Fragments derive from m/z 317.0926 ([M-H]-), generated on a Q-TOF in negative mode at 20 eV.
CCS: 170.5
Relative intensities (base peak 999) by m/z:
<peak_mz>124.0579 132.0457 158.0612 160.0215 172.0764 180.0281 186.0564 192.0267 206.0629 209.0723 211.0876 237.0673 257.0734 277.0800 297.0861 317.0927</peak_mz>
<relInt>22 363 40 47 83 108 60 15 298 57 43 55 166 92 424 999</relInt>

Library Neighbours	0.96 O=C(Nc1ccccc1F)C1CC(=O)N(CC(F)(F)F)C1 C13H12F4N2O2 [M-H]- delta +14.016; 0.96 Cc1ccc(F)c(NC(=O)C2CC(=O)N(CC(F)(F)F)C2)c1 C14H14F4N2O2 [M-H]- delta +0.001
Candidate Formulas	C14H14F4N2O2 (+2.3 ppm), C13H19ClN2O5 (+5.1 ppm), C16H15FN2O4 (-5.4 ppm), C8H17ClF2N6O3 (-6.3 ppm), C18H19ClO3 (-7.5 ppm); 69 CHNOPSFCl formulas within 10 ppm
Formula	C14H14F4N2O2
Fragments	297.0861 C14H12F3N2O2-; 206.0629 C11H9FNO2-; 132.0457 C8H6NO-
Groups	amide; lactam; benzene ring; trifluoromethyl; aryl fluoride
Smiles	Cc1ccc(NC(=O)C2CC(=O)N(CC(F)(F)F)C2)c(F)c1
